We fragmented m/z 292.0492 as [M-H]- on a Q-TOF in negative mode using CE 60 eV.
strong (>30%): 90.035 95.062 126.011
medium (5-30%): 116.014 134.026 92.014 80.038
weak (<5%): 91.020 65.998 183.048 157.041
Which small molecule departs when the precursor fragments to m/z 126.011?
C7H6N2O3
Q: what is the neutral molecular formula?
C13H12ClN3O3
DBE:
9
Any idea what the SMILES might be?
CCc1cc(C(=O)Nc2ccc(C(=O)O)c(Cl)c2)n[nH]1
Compound:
2-chloro-4-(5-ethyl-1H-pyrazole-3-amido)benzoic acid
